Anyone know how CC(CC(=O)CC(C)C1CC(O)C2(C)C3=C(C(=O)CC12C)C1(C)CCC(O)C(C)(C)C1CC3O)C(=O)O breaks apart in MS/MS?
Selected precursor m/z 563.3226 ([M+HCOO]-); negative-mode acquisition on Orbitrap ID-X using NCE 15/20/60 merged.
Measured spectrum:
79.0547	73	C6H7-
149.0964	100	C10H13O-
151.1120	190	C10H15O-
162.0678	97	C10H10O2-
179.1069	56	C11H15O2-
195.1018	122	C11H15O3-
197.1174	63	C11H17O3-
235.1693	112	C15H23O2-
249.1487	95	C15H21O3-
287.1645	999	C18H23O3-
287.2007	140	C19H27O2-
301.1800	392	C19H25O3-
302.1881	112	C19H26O3-
303.1956	286	C19H27O3-
499.3067	56	C30H43O6-
517.3172	814	C30H45O7-
